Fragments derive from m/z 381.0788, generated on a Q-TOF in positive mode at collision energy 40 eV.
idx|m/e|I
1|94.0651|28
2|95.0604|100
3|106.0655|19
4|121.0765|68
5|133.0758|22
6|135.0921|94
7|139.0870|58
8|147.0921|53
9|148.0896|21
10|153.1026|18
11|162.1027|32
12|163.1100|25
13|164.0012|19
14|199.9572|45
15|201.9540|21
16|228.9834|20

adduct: [M+H]+
neutral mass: 380.0710
precursor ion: C16H18ClN4O3S+
fragments: 147.0921 C9H11N2+; 139.0870 C7H11N2O+; 135.0921 C8H11N2+; 121.0765 C7H9N2+; 95.0604 C5H7N2+
formula: C16H17ClN4O3S
rdbe: 10
groups: alcohol, nitrile, sulfonamide, benzene ring, pyrrolidine, pyrazole, aryl chloride
smiles: Cn1cc(C2CN(S(=O)(=O)c3cc(Cl)ccc3C#N)CC2CO)cn1
